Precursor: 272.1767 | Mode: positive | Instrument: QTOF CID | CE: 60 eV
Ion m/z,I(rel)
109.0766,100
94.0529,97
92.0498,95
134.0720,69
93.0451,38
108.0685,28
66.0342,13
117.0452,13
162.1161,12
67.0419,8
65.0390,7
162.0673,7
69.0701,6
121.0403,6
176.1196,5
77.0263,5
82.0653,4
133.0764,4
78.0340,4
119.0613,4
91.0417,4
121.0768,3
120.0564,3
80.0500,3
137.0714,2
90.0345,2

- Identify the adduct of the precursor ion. [M+H]+
- What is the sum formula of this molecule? C16H21N3O
- Precursor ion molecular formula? C16H22N3O+
- Assign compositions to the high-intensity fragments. 134.0720 C7H8N3+, 94.0529 C5H6N2+, 92.0498 C6H6N+
- Structure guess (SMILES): O=C(c1ccnc(NC2CCCC2)c1)N1CC2CC1C2
- Common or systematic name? 4-{2-azabicyclo[2.1.1]hexane-2-carbonyl}-N-cyclopentylpyridin-2-amine
